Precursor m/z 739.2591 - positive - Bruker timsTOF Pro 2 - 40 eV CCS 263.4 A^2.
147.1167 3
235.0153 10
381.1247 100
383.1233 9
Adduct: [2M+Na]+. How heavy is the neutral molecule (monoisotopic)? 358.1351. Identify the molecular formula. C19H22N2O3S. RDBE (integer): 10. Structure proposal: Cc1ccccc1C(NS(=O)(=O)Cc1noc2ccccc12)C(C)C.
